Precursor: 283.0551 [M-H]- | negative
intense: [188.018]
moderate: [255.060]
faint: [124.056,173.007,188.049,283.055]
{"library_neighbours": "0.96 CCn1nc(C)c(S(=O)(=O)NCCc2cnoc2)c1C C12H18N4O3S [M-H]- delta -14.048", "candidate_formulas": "C10H15F2O5P (-0.5 ppm), C9H18Cl2N4S (-1.9 ppm), C12H13FN2O3S (-2.5 ppm), C6H12F4N2O6 (-2.7 ppm), C7H16N4O4S2 (+3.8 ppm); 24 CHNOPSFCl formulas within 5 ppm", "formula": "C12H13FN2O3S", "smiles": "Cc1c(F)cccc1S(=O)(=O)NCCc1cnoc1", "instrument": "Orbitrap ID-X", "collision_energy": "20% (normalized)"}
